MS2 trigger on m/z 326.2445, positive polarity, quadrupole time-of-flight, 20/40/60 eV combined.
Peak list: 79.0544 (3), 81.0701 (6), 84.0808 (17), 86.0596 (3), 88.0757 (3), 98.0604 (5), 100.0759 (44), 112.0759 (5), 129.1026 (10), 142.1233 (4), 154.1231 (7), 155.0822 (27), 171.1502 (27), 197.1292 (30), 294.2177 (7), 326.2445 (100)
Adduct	[M+H]+
Neutral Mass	325.2365
Precursor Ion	C17H32N3O3+
Fragments	197.1292 C10H17N2O2+, 171.1502 C9H19N2O+, 100.0759 C5H10NO+
Diagnostic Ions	100.0759 = methylene-morpholinium
Formula	C17H31N3O3
Name	N-{[1-(methoxymethyl)cyclobutyl]methyl}-3-methyl-4-(morpholin-4-yl)pyrrolidine-1-carboxamide
Smiles	COCC1(CNC(=O)N2CC(C)C(N3CCOCC3)C2)CCC1
